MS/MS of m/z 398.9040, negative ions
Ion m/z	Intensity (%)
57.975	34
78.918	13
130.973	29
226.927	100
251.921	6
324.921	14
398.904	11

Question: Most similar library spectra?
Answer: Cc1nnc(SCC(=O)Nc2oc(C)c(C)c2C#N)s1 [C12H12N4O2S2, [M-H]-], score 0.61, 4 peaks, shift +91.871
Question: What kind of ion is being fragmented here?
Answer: [M-H]-
Question: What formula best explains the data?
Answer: C12H9BrN4OS3
Question: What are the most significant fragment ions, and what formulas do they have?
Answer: 226.927 C7H4BrN2S-
Question: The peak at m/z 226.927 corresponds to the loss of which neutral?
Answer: C5H4N2OS2
Question: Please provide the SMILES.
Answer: Cc1nnc(SCC(=O)Nc2nc3ccc(Br)cc3s2)s1
Question: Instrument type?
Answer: Orbitrap ID-X
Question: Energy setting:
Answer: merged NCE 20/30/60
